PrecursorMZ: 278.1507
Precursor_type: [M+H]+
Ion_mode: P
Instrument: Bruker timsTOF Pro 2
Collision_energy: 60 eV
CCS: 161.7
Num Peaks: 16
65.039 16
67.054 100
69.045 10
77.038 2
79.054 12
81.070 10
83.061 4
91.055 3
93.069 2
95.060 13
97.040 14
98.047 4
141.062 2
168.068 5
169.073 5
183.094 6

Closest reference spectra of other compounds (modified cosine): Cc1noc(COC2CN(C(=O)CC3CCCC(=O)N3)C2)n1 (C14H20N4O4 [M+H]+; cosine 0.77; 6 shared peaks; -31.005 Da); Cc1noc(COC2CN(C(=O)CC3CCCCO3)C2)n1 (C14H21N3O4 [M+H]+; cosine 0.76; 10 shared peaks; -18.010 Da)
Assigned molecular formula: C14H19N3O3
Annotate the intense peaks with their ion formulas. 97.040 C4H5N2O+; 67.054 C5H7+; 65.039 C5H5+
Annotation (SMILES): Cc1noc(COC2CN(C(=O)CC3C=CCC3)C2)n1
